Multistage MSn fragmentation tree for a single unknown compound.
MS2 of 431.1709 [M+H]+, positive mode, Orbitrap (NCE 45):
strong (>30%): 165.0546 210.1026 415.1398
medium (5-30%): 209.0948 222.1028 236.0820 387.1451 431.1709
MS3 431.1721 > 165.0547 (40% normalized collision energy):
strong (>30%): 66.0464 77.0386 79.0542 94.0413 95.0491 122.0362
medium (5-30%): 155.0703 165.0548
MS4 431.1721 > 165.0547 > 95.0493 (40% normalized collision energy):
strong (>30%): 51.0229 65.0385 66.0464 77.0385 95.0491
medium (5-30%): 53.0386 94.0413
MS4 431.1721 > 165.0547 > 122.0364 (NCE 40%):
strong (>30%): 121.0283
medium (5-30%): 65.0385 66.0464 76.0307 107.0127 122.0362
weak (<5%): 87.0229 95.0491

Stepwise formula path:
C24H23N4O4+ -(C15H14N4O)-> C9H9O3+ -(C3H2O2)-> C6H7O+
C24H23N4O4+ -(C15H14N4O)-> C9H9O3+ -(C2H3O)-> C7H6O2+
{"formula": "C24H22N4O4", "smiles": "COc1ccc(C(=O)NCC(=O)Nc2ccc(-n3cnc4ccccc43)cc2)cc1OC"}
